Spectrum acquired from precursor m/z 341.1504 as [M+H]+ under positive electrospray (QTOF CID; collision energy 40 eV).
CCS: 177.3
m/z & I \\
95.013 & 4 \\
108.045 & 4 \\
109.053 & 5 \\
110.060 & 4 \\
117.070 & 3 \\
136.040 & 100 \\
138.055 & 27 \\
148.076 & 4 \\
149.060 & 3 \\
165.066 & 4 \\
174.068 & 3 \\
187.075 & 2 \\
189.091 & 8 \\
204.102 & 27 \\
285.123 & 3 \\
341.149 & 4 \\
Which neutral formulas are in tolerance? C15H27F2O2PS (-1.8 ppm), C19H20N2O4 (+2.4 ppm), C16H24ClF3O2 (+4.2 ppm), C9H19ClF2N10 (-5.7 ppm), C14H18F2N6O2 (-8.3 ppm); 62 CHNOPSFCl formulas within 10 ppm. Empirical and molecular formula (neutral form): C19H20N2O4. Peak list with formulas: 204.102 C12H14NO2+, 189.091 C12H13O2+, 148.076 C9H10NO+, 138.055 C7H8NO2+, 136.040 C7H6NO2+, 110.060 C6H8NO+, 109.053 C6H7NO+, 108.045 C6H6NO+. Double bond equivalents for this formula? 11. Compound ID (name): 5-[2-(2,3-dihydro-1,4-benzodioxin-5-yl)pyrrolidine-1-carbonyl]-1-methyl-1,2-dihydropyridin-2-one. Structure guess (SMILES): Cn1cc(C(=O)N2CCCC2c2cccc3c2OCCO3)ccc1=O.
